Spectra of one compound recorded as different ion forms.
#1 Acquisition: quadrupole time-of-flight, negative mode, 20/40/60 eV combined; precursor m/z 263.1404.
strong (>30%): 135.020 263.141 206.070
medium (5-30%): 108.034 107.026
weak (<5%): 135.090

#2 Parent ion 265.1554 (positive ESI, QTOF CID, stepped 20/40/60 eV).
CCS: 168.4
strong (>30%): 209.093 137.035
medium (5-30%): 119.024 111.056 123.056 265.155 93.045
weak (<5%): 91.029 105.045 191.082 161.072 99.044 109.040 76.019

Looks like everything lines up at 264.1477 from 263.1404 as [M-H]-; 264.1481 from 265.1554 as [M+H]+ neutral.
Question: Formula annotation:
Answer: C14H20N2O3
Question: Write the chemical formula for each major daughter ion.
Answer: from the [M-H]- precursor, 206.070 C10H10N2O3-, 135.020 C6H3N2O2-, 108.034 C5H4N2O-, 107.026 C5H3N2O-
Question: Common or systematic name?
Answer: N-[6-(2-methylpropoxy)pyridin-3-yl]oxolane-3-carboxamide
Question: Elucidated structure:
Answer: CC(C)COc1ccc(NC(=O)C2CCOC2)cn1
